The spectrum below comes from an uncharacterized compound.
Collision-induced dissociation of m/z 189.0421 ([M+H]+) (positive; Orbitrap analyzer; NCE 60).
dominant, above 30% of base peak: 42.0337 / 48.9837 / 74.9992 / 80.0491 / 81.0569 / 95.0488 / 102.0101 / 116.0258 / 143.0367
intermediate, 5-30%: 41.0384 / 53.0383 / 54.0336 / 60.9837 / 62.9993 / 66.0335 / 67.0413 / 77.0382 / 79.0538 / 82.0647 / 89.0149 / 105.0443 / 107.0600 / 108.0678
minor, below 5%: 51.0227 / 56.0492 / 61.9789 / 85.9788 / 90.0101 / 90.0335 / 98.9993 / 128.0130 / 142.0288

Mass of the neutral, [M+H]+ basis: 189.0421 - 1.0073 = 188.0348 Da
Within 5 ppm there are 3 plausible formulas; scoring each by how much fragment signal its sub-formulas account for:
C6H9N2O3P -1.4 ppm, 100%
C5H5FN4O3 +1.4 ppm, 47%
C7H9ClN2O2 -2.3 ppm, 99%
C7H9ClN2O2 and C6H9N2O3P tie on the fragments. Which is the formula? C7H9ClN2O2 (-2.3 ppm, RDBE 4).
Fragment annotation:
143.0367 C6H8ClN2+, loss of formic acid (or H2O + CO) (CH2O2)
108.0678 C6H8N2+, loss of CH2ClO2
107.0600 C6H7N2+, loss of CH3ClO2
105.0443 C6H5N2+, loss of CH5ClO2
90.0335 C6H4N+, loss of CH6ClNO2
80.0491 C5H6N+, loss of C2H4ClNO2
Identified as Cc1nn(CC(=O)O)c(C)c1Cl (molecular formula C7H9ClN2O2).
